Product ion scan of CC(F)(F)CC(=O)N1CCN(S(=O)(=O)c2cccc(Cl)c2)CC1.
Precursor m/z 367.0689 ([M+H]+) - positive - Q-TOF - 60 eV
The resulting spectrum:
65.021		3
74.016		4
75.024		10
85.077		25
87.025		2
111.000		100
139.006		5
Collision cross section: 179.2
